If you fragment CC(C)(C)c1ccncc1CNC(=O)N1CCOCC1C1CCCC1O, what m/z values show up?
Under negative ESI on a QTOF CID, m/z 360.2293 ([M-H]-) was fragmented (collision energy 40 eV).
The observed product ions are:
strong: 140.108 [C8H14NO-] 132.032 [C7H4N2O-] 109.067 [C7H9O-] | medium: 170.118 [C9H16NO2-] 152.107 [C9H14NO-] 122.097 [C8H12N-] 95.050 [C6H7O-] 83.050 [C5H7O-] | weak: 189.101 [C11H13N2O-] 110.098 [C7H12N-] 107.050 [C7H7O-]
Ion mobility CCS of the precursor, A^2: 202.6
